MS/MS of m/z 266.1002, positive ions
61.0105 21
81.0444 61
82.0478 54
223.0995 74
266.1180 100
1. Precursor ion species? [M+Na]+
2. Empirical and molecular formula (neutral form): C11H17NO5
3. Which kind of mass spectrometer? Orbitrap ID-X
4. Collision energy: NCE 45%
